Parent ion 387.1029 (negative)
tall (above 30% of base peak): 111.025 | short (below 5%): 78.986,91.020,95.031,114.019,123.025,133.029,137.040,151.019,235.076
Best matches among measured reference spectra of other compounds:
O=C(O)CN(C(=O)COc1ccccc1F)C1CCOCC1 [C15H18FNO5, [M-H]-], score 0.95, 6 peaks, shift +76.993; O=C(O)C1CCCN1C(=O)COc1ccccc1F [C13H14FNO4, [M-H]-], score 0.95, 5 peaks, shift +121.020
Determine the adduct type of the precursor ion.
[M-H]-
What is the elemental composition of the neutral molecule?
C16H21FN2O6S
Fragment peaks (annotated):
111.025 C6H4FO-
Annotated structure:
CS(=O)(=O)N1CCC(N(CC(=O)O)C(=O)COc2ccccc2F)CC1
Proposed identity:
2-[2-(2-fluorophenoxy)-N-(1-methanesulfonylpiperidin-4-yl)acetamido]acetic acid
Instrument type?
Bruker timsTOF Pro 2
Energy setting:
40 eV
CCS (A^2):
185.2
